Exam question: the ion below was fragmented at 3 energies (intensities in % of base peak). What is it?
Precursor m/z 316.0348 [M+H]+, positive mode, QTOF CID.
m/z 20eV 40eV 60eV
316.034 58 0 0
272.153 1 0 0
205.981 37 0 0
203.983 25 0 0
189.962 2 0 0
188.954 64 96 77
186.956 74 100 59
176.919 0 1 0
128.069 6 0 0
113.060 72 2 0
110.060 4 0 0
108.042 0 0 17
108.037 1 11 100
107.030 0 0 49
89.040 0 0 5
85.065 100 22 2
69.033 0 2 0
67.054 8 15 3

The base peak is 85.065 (C5H9O+) when the collision energy is low and 108.037 (C7H5F+) when it is high.
Fragments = 203.983 C7H8BrFN+; 186.956 C7H5BrF+; 113.060 C6H9O2+; 108.037 C7H5F+; 107.030 C7H4F+; 85.065 C5H9O+; 67.054 C5H7+
Formula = C13H15BrFNO2
Smiles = O=C(NCc1ccc(Br)c(F)c1)C1CCOCC1
